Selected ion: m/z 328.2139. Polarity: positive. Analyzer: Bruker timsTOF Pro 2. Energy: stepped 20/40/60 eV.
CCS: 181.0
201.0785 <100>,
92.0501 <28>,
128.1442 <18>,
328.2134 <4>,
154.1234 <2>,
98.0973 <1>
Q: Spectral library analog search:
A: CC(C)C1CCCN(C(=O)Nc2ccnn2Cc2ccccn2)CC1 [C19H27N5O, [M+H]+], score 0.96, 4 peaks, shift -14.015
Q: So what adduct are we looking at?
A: [M+H]+
Q: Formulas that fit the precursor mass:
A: C18H25N5O (+2.2 ppm), C16H30N3O2P (-2.9 ppm), C12H27F2N5O3 (-4.8 ppm); 17 CHNOPSFCl formulas within 10 ppm
Q: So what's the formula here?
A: C18H25N5O
Q: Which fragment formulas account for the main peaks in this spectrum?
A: 201.0785 C10H9N4O+; 128.1442 C8H18N+; 92.0501 C6H6N+
Q: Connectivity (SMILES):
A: CCC1CCCN(C(=O)Nc2ccnn2Cc2ccccn2)CC1
